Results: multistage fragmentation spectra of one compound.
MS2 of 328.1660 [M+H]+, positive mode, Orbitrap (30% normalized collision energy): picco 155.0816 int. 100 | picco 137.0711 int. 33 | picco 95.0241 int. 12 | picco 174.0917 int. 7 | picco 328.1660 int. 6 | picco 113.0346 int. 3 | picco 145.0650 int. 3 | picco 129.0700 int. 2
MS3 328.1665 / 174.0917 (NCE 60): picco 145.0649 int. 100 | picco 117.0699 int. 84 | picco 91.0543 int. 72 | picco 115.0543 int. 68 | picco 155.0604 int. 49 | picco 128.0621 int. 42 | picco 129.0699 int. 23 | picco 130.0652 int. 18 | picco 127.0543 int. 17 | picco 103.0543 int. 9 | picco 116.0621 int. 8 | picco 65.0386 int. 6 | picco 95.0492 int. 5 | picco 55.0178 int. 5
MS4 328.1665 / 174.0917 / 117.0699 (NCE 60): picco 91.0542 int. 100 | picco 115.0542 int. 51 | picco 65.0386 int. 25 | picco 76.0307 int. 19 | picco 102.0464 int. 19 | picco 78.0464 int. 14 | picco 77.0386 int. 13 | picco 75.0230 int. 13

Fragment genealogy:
C18H22N3O3+, minus C7H10N2O2 gives C11H12NO+, minus C2H3NO gives C9H9+
formula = C18H21N3O3
smiles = c1ccccc1C1CN(C(=O)c2ccn(C(C)C)n2)CC1C(=O)O
